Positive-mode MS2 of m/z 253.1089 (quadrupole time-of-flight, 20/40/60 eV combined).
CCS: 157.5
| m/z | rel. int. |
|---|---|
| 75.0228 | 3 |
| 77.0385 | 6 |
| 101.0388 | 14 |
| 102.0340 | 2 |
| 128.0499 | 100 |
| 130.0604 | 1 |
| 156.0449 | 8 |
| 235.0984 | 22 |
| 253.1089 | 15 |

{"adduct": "[M+H]+", "candidate_formulas": "C6H14ClFN8 (+0.9 ppm), C14H12N4O (+2.0 ppm), C9H12F4N4 (+7.2 ppm), C7H9FN10 (+8.2 ppm), C11H18F2O2S (+8.2 ppm); 16 CHNOPSFCl formulas within 10 ppm", "formula": "C14H12N4O", "rdbe": "11", "groups": "amide, benzene ring, pyridine, pyrazole", "smiles": "Cc1c[nH]nc1NC(=O)c1ccc2ccccc2n1", "name": "N-(4-methyl-1H-pyrazol-3-yl)quinoline-2-carboxamide"}
